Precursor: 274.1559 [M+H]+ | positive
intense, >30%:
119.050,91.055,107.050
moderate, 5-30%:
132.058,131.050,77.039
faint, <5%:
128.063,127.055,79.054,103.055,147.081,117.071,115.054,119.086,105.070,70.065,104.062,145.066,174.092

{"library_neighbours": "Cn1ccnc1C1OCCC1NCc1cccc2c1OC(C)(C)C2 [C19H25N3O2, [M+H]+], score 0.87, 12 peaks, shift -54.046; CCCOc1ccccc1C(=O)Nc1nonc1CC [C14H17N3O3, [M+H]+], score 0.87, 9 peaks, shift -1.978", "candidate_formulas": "C8H19N9S (+0.8 ppm), C15H19N3O2 (+3.3 ppm), C10H20ClN7 (+6.4 ppm), C8H16FN9O (+8.9 ppm), C12H23N3O2S (-9.1 ppm); 14 CHNOPSFCl formulas within 10 ppm", "formula": "C15H19N3O2", "groups": "phenol, tertiary amine, benzene ring, piperidine", "name": "4-{1-[(5-methyl-1,2,4-oxadiazol-3-yl)methyl]piperidin-4-yl}phenol", "smiles": "Cc1nc(CN2CCC(c3ccc(O)cc3)CC2)no1", "instrument": "Bruker timsTOF Pro 2", "collision_energy": "60 eV", "ccs": "169.3"}
